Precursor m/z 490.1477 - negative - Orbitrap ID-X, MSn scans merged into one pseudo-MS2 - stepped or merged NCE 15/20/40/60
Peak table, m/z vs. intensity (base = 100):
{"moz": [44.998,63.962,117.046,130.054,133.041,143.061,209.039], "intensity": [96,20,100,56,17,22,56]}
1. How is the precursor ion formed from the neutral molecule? [M+HCOO]-
2. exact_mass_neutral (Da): 445.1494
3. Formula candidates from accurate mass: C22H27N3O3S2 (+0.3 ppm), C23H20FN7S (+2.3 ppm), C13H27F4N3O7S (-2.4 ppm), C15H25ClN9O3P (-2.6 ppm); 105 CHNOPSFCl formulas within 5 ppm
4. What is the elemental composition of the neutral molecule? C22H27N3O3S2
5. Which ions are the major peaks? 209.039 C9H9N2O2S-; 143.061 C9H7N2-; 130.054 C8H6N2-
6. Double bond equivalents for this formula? 11
7. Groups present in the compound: amide; aniline nitrogen; sulfonamide; thioether; benzene ring
8. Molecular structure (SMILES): CC(C)Sc1ccc(CC(=O)NCCN2c3ccccc3N(C3CC3)S2(=O)=O)cc1
